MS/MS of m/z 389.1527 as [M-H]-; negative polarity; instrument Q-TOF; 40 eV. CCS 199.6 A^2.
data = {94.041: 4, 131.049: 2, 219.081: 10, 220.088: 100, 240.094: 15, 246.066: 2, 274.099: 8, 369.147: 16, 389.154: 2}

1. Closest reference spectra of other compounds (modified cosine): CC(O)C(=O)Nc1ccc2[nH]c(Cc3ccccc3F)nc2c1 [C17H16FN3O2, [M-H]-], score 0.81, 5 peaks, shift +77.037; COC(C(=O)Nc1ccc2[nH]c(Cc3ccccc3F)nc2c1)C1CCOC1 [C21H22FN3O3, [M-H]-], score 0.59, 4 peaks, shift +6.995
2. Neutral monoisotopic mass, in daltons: 390.1604
3. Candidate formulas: C13H23FN8O3S (+0.5 ppm), C11H25F3N8S2 (+1.0 ppm), C21H19FN6O (-1.2 ppm), C23H23ClN4 (-2.9 ppm), C12H24F2N4O8 (+9.6 ppm); 121 CHNOPSFCl formulas within 10 ppm
4. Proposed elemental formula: C21H19FN6O
5. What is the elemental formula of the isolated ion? C21H18FN6O-
6. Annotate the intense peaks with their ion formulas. 369.147 C21H17N6O-, 274.099 C17H12N3O-, 240.094 C14H11FN3-, 220.088 C14H10N3-, 94.041 C4H4N3-
7. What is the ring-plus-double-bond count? 15
8. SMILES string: O=C(CCNc1ncccn1)Nc1ccc2[nH]c(Cc3ccccc3F)nc2c1
